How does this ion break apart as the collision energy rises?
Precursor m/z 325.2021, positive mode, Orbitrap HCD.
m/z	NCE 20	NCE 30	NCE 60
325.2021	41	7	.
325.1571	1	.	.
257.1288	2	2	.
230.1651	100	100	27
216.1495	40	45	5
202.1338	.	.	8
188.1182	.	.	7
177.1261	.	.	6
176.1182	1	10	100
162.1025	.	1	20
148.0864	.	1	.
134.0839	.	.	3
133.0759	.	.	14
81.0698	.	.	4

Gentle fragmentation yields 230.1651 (C14H20N3+) as the main ion, while stronger fragmentation makes 176.1182 (C10H14N3+) the main ion.
{"adduct": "[M+H]+", "fragments": "230.1651 C14H20N3+; 216.1495 C13H18N3+; 176.1182 C10H14N3+; 162.1025 C9H12N3+; 133.0759 C8H9N2+", "formula": "C19H24N4O", "smiles": "Cc1nc2c(c(N3CCCC(COc4ccncc4)C3)n1)CCC2"}
